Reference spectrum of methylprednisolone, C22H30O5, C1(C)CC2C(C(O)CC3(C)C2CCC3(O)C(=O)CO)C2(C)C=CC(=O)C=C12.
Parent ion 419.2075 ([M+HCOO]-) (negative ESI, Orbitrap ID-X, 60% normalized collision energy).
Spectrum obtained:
44.9977 (64), 107.0498 (5, C7H7O-), 123.0449 (4, C7H7O2-), 125.0603 (40, C7H9O2-), 135.0812 (17, C9H11O-), 137.0602 (6, C8H9O2-), 159.0447 (22, C10H7O2-), 160.0525 (7, C10H8O2-), 171.0447 (4), 174.0681 (6, C11H10O2-), 185.0968 (5, C13H13O-), 186.0680 (18, C12H10O2-), 187.1121 (6, C13H15O-), 201.0913 (12, C13H13O2-), 279.1377 (5, C19H19O2-), 281.1538 (7, C19H21O2-), 291.1376 (4, C20H19O2-), 294.1250 (100, C19H18O3-), 309.1484 (75, C20H21O3-), 325.1794 (6, C21H25O3-)
